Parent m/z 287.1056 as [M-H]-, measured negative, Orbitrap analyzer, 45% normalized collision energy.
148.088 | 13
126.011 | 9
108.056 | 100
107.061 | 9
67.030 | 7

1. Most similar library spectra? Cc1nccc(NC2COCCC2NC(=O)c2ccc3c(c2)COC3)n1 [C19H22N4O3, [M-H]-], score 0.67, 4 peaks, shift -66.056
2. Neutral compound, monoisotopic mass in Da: 288.1142
3. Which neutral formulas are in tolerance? C9H18F2N2O6 (-1.4 ppm), C8H22ClN4O3P (+3.7 ppm), C15H17ClN4 (-4.5 ppm); 22 CHNOPSFCl formulas within 5 ppm
4. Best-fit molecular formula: C15H17ClN4
5. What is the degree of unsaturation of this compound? 9
6. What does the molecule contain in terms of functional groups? aniline nitrogen, benzene ring, pyrrolidine, pyrimidine, aryl chloride
7. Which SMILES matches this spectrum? Cc1nccc(NC2CCN(c3ccc(Cl)cc3)C2)n1
